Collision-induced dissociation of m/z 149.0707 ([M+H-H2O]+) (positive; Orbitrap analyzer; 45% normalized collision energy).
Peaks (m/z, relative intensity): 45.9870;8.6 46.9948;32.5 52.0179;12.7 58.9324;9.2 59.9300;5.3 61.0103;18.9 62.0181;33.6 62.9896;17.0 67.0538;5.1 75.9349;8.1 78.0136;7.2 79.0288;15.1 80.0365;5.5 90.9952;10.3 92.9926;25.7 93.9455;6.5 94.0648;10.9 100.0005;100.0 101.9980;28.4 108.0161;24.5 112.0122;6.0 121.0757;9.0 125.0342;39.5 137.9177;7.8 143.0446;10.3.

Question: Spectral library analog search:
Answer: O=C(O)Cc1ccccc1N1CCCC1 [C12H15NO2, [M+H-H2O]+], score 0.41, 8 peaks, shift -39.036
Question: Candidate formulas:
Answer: C8H10N2O2 (-1.4 ppm)
Question: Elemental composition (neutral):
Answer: C8H10N2O2
Question: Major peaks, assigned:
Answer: 121.0757 C7H9N2+; 80.0365 C4H4N2+; 79.0288 C4H3N2+
Question: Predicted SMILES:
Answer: O=C(O)c1cn2c(n1)CCCC2
Question: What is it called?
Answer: 5,6,7,8-tetrahydroimidazo[1,2-a]pyridine-2-carboxylic acid
